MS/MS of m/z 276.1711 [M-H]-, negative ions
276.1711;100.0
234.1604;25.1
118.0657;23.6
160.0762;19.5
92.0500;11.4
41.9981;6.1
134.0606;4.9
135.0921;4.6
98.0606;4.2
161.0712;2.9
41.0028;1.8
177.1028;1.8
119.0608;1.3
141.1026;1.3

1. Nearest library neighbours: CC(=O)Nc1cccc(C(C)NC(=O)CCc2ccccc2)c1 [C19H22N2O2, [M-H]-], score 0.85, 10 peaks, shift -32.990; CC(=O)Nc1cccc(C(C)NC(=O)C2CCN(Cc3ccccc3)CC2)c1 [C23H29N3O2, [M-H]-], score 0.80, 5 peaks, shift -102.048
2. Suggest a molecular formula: C15H23N3O2
3. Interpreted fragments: 234.1604 C13H20N3O-, 160.0762 C10H10NO-, 135.0921 C8H11N2-, 134.0606 C8H8NO-, 118.0657 C8H8N-, 98.0606 C5H8NO-, 92.0500 C6H6N-, 41.9981 CNO-
4. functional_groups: amide, secondary amine, benzene ring
5. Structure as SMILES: CNCCCC(=O)NC(C)c1cccc(NC(C)=O)c1
6. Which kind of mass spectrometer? Orbitrap ID-X
7. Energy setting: merged NCE 20/45/60
